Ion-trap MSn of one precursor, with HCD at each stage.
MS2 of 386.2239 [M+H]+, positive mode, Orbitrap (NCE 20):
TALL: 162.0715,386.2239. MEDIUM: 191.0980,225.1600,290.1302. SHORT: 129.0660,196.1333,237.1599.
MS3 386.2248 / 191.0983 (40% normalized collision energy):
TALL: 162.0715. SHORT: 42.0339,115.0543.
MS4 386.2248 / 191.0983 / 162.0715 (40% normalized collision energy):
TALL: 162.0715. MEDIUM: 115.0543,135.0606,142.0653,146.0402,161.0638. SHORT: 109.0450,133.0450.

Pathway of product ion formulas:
C22H29FN3O2+, minus C11H17NO2 gives C11H12FN2+, minus CH3N gives C10H9FN+
{"formula": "C22H28FN3O2", "smiles": "O=C(NC1CCCCCC1)C1CC(=O)N(CCc2c[nH]c3ccc(F)cc23)C1"}
